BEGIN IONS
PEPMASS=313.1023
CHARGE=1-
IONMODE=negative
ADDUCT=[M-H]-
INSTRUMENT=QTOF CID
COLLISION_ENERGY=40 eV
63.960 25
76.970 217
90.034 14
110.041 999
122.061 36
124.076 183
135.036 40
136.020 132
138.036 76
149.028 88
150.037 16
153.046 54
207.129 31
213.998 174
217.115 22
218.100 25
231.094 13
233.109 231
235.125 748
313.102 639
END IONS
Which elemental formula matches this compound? C14H19FN2O3S. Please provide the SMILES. c1(NS(C)(=O)=O)ccc(F)cc1C(=O)N1CCCC(C)C1. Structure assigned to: N-[4-fluoro-2-(3-methylpiperidine-1-carbonyl)phenyl]methanesulfonamide.
